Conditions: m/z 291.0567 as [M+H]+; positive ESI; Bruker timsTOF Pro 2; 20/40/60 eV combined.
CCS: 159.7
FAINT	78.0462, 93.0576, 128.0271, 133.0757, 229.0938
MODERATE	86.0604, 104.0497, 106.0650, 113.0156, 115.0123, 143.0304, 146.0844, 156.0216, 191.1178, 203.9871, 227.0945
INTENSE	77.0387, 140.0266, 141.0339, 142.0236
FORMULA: C11H15ClN2O3S
SMILES: Cc1ccc(NS(=O)(=O)N2CCOCC2)cc1Cl
